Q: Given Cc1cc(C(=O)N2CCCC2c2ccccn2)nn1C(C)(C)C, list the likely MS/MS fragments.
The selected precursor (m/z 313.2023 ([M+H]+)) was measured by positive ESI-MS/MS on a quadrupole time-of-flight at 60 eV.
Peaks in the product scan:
70.0654;5
80.0494;24
90.0461;2
92.0494;3
93.0573;2
106.0654;3
109.0398;100
117.0576;82
120.0813;13
130.0655;14
132.0813;36
149.1074;7
CCS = 178.8
